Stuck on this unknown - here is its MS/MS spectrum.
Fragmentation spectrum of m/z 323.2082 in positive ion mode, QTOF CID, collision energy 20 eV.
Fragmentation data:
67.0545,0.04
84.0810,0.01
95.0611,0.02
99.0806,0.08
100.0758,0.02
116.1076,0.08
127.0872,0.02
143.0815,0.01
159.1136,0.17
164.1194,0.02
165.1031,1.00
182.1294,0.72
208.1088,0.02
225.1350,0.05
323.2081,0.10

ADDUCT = [M+H]+
NEUTRAL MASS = 322.2005
PRECURSOR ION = C16H27N4O3+
FRAGMENTS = 182.1294 C9H16N3O+; 165.1031 C9H13N2O+; 159.1136 C7H15N2O2+
FORMULA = C16H26N4O3
RDBE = 6
GROUPS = methoxy; urea; pyrazole
SMILES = COCC(NC(=O)NC1CCCOC1c1cnn(C)c1)C1CC1
